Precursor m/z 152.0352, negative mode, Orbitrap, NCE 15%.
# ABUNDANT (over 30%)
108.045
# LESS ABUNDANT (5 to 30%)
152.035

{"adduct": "[M-H]-", "candidate_formulas": "C5H9F2NS (+0.7 ppm), C7H7NO3 (-0.8 ppm)", "formula": "C7H7NO3", "fragments": "108.045 C6H6NO-", "neutral_losses": "CO2 (carbon dioxide) to 108.045", "class": "Organoheterocyclic compounds > Pyridines and derivatives", "smiles": "c1(C)cc(C(=O)O)cc(=O)[nH]1"}
